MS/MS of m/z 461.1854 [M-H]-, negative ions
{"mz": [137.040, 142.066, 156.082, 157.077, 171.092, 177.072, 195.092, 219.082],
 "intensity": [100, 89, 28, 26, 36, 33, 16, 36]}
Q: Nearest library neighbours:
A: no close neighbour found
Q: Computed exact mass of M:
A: 462.1930
Q: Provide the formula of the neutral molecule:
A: C25H26F4N2O2
Q: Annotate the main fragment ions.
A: 219.082 C13H12FO2-; 171.092 C11H11N2-; 156.082 C11H10N-; 142.066 C10H8N-; 137.040 C8H6FO-
Q: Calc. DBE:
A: 12
Q: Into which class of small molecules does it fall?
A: Organoheterocyclic compounds > Quinolines and derivatives > Aminoquinolines and derivatives
Q: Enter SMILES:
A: Cc1ccc2c(NCC(O)(CC(C)(C)c3cc(F)cc4c3OCC4)C(F)(F)F)cccc2n1
Q: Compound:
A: Mapracorat
Q: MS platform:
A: Orbitrap ID-X
Q: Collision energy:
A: NCE 60
